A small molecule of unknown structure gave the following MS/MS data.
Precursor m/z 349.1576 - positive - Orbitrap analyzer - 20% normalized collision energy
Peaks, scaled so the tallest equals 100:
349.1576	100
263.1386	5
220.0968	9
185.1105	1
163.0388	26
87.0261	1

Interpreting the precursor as [M+H]+ gives M = 349.1576 - 1.0073, i.e. 348.1503 Da.
Mass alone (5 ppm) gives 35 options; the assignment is C18H24N2O3S, error -1.3 ppm, RDBE 8.
MS2 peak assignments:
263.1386 C14H19N2O3+, loss of C4H6S
220.0968 C12H14NO3+, loss of C6H11NS
163.0388 C9H7O3+, loss of C9H18N2S
Which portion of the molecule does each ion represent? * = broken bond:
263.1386 *N1CCCN(C(=O)c2cccc3c2OCCO3)CC1
163.0388 *C(=O)c1cccc2c1OCCO2
Our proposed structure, O=C(c1cccc2c1OCCO2)N1CCCN(C2CCSC2)CC1, matches the formula C18H24N2O3S.
